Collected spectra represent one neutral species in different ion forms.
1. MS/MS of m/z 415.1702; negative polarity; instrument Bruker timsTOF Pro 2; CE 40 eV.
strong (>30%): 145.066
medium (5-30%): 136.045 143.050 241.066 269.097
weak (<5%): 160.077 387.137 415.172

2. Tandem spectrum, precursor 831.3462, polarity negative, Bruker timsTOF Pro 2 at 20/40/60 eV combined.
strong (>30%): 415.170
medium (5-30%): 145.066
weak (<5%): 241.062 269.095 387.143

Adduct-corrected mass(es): 416.1775 from 415.1702 as [M-H]-, 416.1767 from 831.3462 as [2M-H]-.
- Elemental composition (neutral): C22H28N2O4S
- Interpreted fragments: from the [M-H]- precursor, 269.097 C12H17N2O3S-; 145.066 C10H9O-; 143.050 C10H7O-; 136.045 C4H10NO2S-
- In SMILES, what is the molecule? CCN(CC)S(=O)(=O)c1cc(C(=O)NC2CCCc3c(O)cccc32)ccc1C
